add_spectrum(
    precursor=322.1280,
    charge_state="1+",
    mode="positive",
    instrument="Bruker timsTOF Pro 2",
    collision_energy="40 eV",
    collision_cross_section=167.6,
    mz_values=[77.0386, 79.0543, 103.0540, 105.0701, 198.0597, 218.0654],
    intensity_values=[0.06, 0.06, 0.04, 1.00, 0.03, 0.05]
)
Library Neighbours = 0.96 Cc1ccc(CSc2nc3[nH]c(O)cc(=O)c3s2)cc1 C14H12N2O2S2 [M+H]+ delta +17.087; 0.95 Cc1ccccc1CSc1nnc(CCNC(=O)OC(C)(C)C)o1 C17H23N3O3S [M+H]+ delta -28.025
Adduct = [M+H]+
Candidate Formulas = C12H15F4N5O (-1.7 ppm), C15H14F3N5 (+1.8 ppm), C17H15N5O2 (-5.8 ppm), C11H23Cl2F2N3O (+6.5 ppm), C12H23N3O3S2 (+8.2 ppm); 45 CHNOPSFCl formulas within 10 ppm
Formula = C15H14F3N5
Name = N-methyl-N-[(4-methylphenyl)methyl]-2-(trifluoromethyl)-9H-purin-6-amine
Smiles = Cc1ccc(CN(C)c2nc(C(F)(F)F)nc3[nH]cnc23)cc1
